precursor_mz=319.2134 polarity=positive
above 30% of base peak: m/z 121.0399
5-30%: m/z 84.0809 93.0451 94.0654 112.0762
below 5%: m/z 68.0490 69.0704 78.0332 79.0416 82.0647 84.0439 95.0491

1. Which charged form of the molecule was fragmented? [M+H]+
2. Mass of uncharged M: 318.2056
3. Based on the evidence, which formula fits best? C17H26N4O2
4. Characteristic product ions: 84.0809 = tetrahydropyridinium (piperidine type)
5. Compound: N4-(3-methylbutan-2-yl)-N1-(pyridin-4-yl)piperidine-1,4-dicarboxamide
6. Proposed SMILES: C1CN(C(=O)Nc2ccncc2)CCC1C(=O)NC(C)C(C)C
7. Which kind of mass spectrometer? Bruker timsTOF Pro 2
8. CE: 60 eV
9. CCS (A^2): 181.4
